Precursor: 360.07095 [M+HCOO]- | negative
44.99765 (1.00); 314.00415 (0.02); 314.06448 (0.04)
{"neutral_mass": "315.0729", "formula": "C17H14FNO2S", "instrument": "Orbitrap ID-X", "collision_energy": "20% (normalized)"}
